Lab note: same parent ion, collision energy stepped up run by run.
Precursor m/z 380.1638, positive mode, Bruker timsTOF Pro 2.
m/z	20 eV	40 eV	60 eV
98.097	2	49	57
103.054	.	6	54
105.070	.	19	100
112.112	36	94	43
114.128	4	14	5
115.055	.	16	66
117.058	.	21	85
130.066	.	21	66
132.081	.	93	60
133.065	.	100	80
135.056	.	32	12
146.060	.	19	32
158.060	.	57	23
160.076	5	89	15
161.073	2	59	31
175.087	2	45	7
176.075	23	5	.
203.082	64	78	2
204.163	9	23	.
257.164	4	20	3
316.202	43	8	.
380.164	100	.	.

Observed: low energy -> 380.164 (C18H26N3O4S+) base peak; high energy -> 105.070 (C8H9+) base peak.
Question: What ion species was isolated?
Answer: [M+H]+
Question: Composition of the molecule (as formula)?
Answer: C18H25N3O4S
Question: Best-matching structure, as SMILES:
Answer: CC1CC(C)CN(S(=O)(=O)Nc2ccc(C3CC(=O)NC(=O)C3)cc2)C1
Question: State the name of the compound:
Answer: N-[4-(2,6-dioxopiperidin-4-yl)phenyl]-3,5-dimethylpiperidine-1-sulfonamide
